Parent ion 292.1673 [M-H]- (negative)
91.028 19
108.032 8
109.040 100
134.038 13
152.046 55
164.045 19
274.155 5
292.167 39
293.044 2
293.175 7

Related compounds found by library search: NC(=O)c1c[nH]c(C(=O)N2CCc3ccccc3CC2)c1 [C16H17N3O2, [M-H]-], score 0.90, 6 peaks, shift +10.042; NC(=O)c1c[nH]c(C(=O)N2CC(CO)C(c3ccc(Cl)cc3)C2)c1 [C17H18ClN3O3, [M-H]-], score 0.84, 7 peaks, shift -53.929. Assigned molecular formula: C15H23N3O3. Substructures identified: amide, alcohol. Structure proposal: CC(C)(CNC(=O)c1cc(C(N)=O)c[nH]1)C1(O)CCCC1. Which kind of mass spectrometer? Bruker timsTOF Pro 2. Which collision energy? 40 eV. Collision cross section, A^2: 181.7.
